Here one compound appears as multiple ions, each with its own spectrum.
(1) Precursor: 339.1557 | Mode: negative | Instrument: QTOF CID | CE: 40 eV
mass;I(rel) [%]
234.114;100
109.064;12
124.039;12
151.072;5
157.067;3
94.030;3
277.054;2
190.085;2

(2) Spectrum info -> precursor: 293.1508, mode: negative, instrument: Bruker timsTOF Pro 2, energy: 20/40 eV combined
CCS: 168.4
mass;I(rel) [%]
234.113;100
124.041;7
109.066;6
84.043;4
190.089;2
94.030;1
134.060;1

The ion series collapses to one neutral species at 294.1575 from 339.1557 as [M+HCOO]-, 294.1581 from 293.1508 as [M-H]-.
{"formula": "C15H22N2O4", "fragments": "from the [M+HCOO]- precursor, 234.114 C13H16NO3-; 124.039 C6H6NO2-; 109.064 C7H9O-", "smiles": "CC(C)c1ccoc1C(=O)N1CCCC(O)(CC(N)=O)C1", "name": "2-{3-hydroxy-1-[3-(propan-2-yl)furan-2-carbonyl]piperidin-3-yl}acetamide"}
